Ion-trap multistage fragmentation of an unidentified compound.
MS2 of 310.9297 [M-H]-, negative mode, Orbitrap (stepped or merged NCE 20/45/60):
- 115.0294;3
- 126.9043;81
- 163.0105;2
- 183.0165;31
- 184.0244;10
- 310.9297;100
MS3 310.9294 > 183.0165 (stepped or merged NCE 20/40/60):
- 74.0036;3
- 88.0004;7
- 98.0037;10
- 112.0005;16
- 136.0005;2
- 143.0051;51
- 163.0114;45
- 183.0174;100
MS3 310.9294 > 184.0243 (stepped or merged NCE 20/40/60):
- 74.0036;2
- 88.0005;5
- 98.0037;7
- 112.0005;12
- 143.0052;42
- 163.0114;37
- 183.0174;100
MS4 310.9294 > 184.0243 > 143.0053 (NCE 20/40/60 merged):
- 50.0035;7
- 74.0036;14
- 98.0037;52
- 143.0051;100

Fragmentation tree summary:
C8H3F3IN2- -(HI)-> C8H2F3N2-
C8H3F3IN2- -(I)-> C8H3F3N2-
FORMULA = C8H4F3IN2
SMILES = FC(F)(F)c1ccc2c(I)[nH]nc2c1
